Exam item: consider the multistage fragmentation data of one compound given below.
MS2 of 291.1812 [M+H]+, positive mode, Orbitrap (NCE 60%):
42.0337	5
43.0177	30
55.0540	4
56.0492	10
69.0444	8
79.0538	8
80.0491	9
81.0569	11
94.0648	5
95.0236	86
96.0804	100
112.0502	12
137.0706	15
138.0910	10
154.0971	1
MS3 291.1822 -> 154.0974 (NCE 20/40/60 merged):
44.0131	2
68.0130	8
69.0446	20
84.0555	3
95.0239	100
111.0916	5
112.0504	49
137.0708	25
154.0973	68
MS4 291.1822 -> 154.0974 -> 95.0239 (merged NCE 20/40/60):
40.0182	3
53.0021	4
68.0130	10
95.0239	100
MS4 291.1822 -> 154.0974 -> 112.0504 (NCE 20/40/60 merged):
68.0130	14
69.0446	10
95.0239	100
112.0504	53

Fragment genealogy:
C15H23N4O2+ -(C8H11NO)-> C7H12N3O+ -(C3H9N)-> C4H3N2O+
C15H23N4O2+ -(C8H11NO)-> C7H12N3O+ -(C3H6)-> C4H6N3O+
Q: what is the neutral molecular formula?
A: C15H22N4O2
Q: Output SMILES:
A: n1oc(C)c(C(C)(C)NC(=O)c2cnn(C(C)C)c2)c1C
